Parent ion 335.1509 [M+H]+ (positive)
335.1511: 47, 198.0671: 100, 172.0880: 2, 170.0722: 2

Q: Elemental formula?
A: C19H18N4O2
Q: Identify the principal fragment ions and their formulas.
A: 198.0671 C11H8N3O+
Q: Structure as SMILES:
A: c1c(NC(=O)c2cccc(Nc3cnccn3)c2)cccc1OCC
Q: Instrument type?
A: Bruker timsTOF Pro 2
Q: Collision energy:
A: 20 eV
Q: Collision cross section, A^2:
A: 174.0
